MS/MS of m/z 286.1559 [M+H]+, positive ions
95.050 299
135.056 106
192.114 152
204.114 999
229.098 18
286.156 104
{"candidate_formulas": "C10H25Cl2N5 (-0.3 ppm), C16H19N3O2 (+3.1 ppm), C11H20ClN7 (+6.1 ppm), C13H23N3O2S (-8.7 ppm), C11H17F2N7 (-9.6 ppm); 20 CHNOPSFCl formulas within 10 ppm", "formula": "C16H19N3O2", "precursor_ion": "C16H20N3O2+", "groups": "amide, pyridine, furan", "smiles": "C(c1ccoc1C)N(C)c1ccc(C(=O)NC2CC2)cn1", "instrument": "Bruker timsTOF Pro 2", "collision_energy": "20 eV", "ccs": "172.6"}
